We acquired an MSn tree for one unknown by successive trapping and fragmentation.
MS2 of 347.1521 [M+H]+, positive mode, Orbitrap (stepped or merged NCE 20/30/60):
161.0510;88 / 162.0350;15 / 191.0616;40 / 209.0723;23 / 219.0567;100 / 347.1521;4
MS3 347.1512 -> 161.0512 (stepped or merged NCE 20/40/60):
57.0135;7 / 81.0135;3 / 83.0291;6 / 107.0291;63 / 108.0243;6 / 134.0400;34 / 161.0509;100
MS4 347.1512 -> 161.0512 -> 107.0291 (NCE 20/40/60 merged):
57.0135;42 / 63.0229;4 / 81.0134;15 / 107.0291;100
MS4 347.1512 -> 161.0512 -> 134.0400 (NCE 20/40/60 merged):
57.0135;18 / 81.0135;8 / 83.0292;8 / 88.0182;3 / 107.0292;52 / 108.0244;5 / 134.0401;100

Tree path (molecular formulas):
C17H20FN4O3+ -(C8H14N2O3)-> C9H6FN2+ -(C2H2N2)-> C7H4F+
C17H20FN4O3+ -(C8H14N2O3)-> C9H6FN2+ -(CHN)-> C8H5FN+
formula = C17H19FN4O3
smiles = CC(=O)N1CCN(C(=O)Cn2cnc3cc(F)c(C)cc3c2=O)CC1
